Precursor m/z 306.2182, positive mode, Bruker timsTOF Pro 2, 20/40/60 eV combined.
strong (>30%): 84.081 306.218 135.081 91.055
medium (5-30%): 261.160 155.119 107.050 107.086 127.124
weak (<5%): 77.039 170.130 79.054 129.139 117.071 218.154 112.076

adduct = [M+H]+
formula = C17H27N3O2
smiles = CCOc1ccccc1CNC(=O)N1CCCC(N(C)C)C1
